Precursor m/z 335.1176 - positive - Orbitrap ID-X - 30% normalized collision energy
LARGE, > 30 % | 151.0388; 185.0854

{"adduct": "[M+H]+", "candidate_formulas": "C13H12F2N8O (+0.3 ppm), C15H18N4O3S (+1.1 ppm), C17H19ClF4 (-2.4 ppm), C12H22ClF3N2OS (+2.9 ppm), C12H25ClF2N2S2 (-3.7 ppm); 40 CHNOPSFCl formulas within 5 ppm", "formula": "C15H18N4O3S", "fragments": "185.0854 C7H13N4S+; 151.0388 C8H7O3+", "smiles": "COc1ccc(C(=O)N2CCN(c3nnc(C)s3)CC2)c(O)c1"}
